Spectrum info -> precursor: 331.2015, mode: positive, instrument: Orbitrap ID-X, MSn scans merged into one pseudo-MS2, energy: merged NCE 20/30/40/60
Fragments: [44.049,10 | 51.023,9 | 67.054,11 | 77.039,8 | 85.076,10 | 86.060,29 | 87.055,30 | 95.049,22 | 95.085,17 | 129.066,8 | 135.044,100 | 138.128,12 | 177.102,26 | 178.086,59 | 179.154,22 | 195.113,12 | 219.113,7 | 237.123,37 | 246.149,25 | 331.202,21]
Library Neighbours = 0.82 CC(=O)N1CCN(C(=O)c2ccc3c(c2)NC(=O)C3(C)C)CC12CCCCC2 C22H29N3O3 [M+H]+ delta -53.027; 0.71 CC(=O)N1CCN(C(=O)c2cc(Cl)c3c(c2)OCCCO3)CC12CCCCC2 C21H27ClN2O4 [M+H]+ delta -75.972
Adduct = [M+H]+
Candidate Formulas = C19H26N2O3 (-0.4 ppm), C16H27FN2O4 (-3.8 ppm), C12H23FN8O2 (+4.3 ppm); 15 CHNOPSFCl formulas within 5 ppm
Formula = C19H26N2O3
Groups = amide, piperazine, furan
Smiles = CC(=O)N1CCN(C(=O)c2occ3c2CCC3)CC12CCCCC2
